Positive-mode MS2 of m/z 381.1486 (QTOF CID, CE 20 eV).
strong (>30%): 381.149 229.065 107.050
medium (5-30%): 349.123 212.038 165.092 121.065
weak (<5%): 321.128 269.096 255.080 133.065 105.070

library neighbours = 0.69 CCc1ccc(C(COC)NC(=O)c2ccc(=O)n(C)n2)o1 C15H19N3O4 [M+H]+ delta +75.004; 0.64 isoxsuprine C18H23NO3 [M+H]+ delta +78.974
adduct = [M+H]+
candidate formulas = C18H24N2O5S (+1.9 ppm), C17H27F2O3PS (+7.0 ppm), C15H20N6O6 (-8.2 ppm), C22H24N2S2 (+8.5 ppm); 117 CHNOPSFCl formulas within 10 ppm
formula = C18H24N2O5S
precursor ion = C18H25N2O5S+
fragments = 349.123 C17H21N2O4S+; 212.038 C9H10NO3S+; 165.092 C10H13O2+; 121.065 C8H9O+; 107.050 C7H7O+
neutral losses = CH4O (methanol) to 349.123
rdbe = 8
groups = methoxy; tertiary amine; sulfonamide; benzene ring; pyrrolidine; furan
smiles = COCc1ccc(C2CCCN2CCOc2ccc(S(N)(=O)=O)cc2)o1
